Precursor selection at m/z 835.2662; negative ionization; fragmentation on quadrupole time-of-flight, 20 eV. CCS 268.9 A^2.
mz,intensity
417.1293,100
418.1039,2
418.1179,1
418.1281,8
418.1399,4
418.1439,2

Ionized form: [2M-H]-
Write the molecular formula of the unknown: C19H17F3N6O2
